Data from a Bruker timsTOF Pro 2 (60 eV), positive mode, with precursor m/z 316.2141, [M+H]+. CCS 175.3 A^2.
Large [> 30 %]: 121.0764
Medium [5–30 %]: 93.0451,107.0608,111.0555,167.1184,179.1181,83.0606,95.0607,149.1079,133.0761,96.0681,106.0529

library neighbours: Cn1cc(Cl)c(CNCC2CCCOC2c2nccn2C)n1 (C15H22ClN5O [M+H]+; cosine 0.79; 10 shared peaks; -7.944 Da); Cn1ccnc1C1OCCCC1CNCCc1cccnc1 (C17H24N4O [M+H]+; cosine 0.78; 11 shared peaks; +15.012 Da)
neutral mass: 315.2059
candidate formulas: C14H26FN5O2 (-0.7 ppm), C9H27ClFN9 (+2.0 ppm), C17H25N5O (+2.9 ppm), C11H27F2N5O3 (-4.4 ppm), C12H25F4N5 (+7.0 ppm); 10 CHNOPSFCl formulas within 10 ppm
formula: C17H25N5O
rdbe: 8
smiles: Cc1nccnc1C(C)NCC1CCCOC1c1nccn1C
